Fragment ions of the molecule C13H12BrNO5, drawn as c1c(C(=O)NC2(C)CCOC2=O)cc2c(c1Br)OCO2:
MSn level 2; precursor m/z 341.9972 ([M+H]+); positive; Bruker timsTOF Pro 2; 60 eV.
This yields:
77.0028	21
92.0262	29	C6H4O+
92.9341	33
116.9338	161
142.9493	999	C5H4Br+
168.9289	34	C6H2BrO+
198.9391	471	C7H4BrO2+
226.9347	293	C8H4BrO3+
Ion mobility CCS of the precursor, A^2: 167.4
